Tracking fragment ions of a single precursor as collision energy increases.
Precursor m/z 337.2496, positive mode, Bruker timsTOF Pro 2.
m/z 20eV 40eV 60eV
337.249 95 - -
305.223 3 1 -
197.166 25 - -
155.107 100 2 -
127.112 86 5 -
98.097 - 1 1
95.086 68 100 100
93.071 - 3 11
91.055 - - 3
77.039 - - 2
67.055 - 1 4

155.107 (C9H15O2+) is most intense at low collision energy but is overtaken by 95.086 (C7H11+) at high collision energy.
Which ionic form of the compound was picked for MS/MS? [M+H]+
Which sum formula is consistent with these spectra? C19H32N2O3
SMILES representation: COCCC1(C(=O)N2CCCC(C(=O)N3CCCC3)C2)CCCC1
